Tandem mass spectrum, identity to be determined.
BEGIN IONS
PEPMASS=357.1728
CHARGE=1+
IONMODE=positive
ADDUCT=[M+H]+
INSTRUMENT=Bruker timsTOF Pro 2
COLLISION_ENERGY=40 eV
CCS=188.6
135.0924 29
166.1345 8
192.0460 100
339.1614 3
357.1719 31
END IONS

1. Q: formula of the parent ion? C19H22FN4O2+
2. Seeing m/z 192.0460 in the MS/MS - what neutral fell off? C9H15N3
3. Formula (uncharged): C19H21FN4O2
4. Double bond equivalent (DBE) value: 11
5. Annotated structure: CN(CC1CCc2nccn2C1)C(=O)c1cc2c(cc1F)NC(=O)CC2
